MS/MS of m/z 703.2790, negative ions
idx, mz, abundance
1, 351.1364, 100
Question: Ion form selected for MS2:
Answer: [2M-H]-
Question: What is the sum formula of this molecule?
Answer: C17H21FN2O5
Question: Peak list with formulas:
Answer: 351.1364 C17H20FN2O5-
Question: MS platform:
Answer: Bruker timsTOF Pro 2
Question: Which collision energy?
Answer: 20 eV
Question: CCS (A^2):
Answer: 258.4
